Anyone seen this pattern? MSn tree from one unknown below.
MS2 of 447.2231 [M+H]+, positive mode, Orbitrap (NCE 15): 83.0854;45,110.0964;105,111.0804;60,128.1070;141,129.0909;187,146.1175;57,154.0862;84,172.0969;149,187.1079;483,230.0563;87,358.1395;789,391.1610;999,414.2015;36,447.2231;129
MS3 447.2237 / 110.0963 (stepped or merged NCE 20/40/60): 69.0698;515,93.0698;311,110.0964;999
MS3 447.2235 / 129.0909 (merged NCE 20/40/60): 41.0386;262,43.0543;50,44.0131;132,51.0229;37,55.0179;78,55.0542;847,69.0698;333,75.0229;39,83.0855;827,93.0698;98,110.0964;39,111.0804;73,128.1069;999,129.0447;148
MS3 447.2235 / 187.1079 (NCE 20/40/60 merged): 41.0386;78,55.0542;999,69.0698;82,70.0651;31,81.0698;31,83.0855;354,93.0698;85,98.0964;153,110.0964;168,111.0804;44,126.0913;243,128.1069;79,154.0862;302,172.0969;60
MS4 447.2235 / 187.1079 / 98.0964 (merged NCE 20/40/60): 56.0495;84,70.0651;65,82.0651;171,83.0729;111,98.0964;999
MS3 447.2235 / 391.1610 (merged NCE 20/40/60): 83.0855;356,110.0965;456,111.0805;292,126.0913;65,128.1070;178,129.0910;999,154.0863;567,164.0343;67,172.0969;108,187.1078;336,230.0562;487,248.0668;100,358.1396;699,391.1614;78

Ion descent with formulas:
C22H31N4O6+, minus C15H19N3O6 gives C7H12N+
C22H31N4O6+, minus C15H18N4O4 gives C7H13O2+
C22H31N4O6+, minus C14H16N2O3 gives C8H15N2O3+, minus C2H3NO3 gives C6H12N+
C22H31N4O6+, minus C4H8 gives C18H23N4O6+
formula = C22H30N4O6
smiles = CC(C)(C)OC(=O)Nc1ccc(-c2cc(C(=O)NCCCCCCC(=O)NO)no2)cc1
